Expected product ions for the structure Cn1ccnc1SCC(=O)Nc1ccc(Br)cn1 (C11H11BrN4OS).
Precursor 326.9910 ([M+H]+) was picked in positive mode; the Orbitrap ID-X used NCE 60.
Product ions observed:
Large, >30%:
127.032 155.027 184.971 212.966
Medium, 5-30%:
82.053 83.060 95.060 113.017 115.033 172.971 173.955
Small, <5%:
71.990 157.960
